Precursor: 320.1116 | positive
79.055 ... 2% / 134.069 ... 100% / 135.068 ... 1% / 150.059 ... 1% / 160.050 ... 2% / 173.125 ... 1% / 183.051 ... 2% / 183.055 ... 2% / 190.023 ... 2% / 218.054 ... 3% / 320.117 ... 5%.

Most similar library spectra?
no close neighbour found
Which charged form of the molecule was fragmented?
[M+Na]+
Formula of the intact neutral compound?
C15H15N5O2
Fragmentation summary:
134.069 C5H9N3Na+
Suggested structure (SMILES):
Cn1ccnc1CNC(=O)Nc1cc(-c2ccccc2)on1
Which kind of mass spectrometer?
Bruker timsTOF Pro 2
Energy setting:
20/40/60 eV combined
CCS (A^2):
182.4
